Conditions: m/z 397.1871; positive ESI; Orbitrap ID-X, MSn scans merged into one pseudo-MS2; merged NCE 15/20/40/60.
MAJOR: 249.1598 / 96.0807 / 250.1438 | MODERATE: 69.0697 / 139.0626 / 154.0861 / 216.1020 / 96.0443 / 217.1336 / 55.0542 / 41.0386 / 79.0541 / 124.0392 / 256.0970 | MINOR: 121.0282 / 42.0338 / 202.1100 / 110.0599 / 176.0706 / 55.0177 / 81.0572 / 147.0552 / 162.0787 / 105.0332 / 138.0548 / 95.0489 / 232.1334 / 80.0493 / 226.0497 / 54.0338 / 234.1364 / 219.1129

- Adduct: [M+H]+
- Neutral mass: 396.1798
- Suggest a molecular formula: C21H24N4O4
- Mass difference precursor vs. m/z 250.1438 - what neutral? C7H5N3O
- Translate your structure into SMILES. COc1ccc(OC)c(NC(=O)CCCCCn2nnc3ccccc3c2=O)c1
